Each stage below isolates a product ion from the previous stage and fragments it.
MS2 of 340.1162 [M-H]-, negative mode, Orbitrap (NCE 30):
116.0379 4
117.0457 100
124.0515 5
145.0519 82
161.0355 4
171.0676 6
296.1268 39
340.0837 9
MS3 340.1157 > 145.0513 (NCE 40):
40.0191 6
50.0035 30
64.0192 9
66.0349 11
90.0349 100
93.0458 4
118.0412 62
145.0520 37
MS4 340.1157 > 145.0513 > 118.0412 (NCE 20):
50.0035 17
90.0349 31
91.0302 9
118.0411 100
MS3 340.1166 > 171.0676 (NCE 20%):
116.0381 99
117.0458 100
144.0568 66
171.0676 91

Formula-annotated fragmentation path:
C15H14N7O3- -(C8H9N3O3)-> C7H5N4- -(CHN)-> C6H4N3-
C15H14N7O3- -(C6H7N3O3)-> C9H7N4-
FORMULA	C15H15N7O3
SMILES	Cn1cc(C(=O)NCCn2cc(-c3ccc(C(=O)O)cn3)nn2)cn1
